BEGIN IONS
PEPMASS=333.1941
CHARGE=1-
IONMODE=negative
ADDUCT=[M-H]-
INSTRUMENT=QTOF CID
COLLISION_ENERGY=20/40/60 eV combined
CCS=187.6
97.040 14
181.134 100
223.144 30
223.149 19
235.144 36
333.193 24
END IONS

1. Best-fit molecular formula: C17H26N4O3
2. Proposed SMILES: Cc1noc(CCCC(=O)NC2(C(=O)NCC3CC3)CCCC2)n1
